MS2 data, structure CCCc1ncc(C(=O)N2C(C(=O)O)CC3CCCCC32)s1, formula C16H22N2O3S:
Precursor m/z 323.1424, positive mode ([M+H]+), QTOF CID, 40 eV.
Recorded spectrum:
**+++ >30%** 323.1430 279.1532 176.1081 172.0437 128.0535
**++ 5-30%** 295.1478 277.1378 156.0484 154.0329 150.0921 126.0379 124.1126 99.0142 96.0450 81.0705
CCS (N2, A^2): 179.2
